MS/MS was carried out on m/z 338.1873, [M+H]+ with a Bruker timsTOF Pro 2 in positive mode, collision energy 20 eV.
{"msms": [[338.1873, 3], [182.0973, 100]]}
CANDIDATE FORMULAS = C19H28ClNO2 (-2.5 ppm), C20H23N3O2 (+3.0 ppm), C17H27N3O2S (-7.0 ppm); 29 CHNOPSFCl formulas within 10 ppm
FORMULA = C20H23N3O2
SMILES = CC(=O)N1CC(C(=O)N(C)C(c2ccc(C)cc2)c2ccccn2)C1
